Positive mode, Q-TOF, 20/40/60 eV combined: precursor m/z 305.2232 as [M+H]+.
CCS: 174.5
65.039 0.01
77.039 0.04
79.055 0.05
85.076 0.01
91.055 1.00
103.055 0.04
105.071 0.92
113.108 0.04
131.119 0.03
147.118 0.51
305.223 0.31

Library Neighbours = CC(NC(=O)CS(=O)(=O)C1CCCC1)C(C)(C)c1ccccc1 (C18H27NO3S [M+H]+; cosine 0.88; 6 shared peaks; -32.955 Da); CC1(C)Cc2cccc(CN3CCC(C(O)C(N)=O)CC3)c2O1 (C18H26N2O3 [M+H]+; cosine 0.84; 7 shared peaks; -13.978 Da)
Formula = C18H28N2O2
Diagnostic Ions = 77.039 = phenyl
Groups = amide; alcohol; secondary amine; benzene ring; piperazine
Smiles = CCC(CC)(C(=O)N1CCNC(CCO)C1)c1ccccc1
